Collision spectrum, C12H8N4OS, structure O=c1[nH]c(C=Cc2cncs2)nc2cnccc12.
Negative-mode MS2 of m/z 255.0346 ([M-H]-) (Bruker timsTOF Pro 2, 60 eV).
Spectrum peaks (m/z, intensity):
<mz_values>89.015 117.032 166.040 169.040 170.035 183.044 194.035 196.053 209.048 221.045 226.007 227.016</mz_values>
<intensity_values>0.20 0.05 0.20 0.21 0.27 1.00 0.73 1.00 0.05 0.04 0.12 0.22</intensity_values>
CCS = 156.5
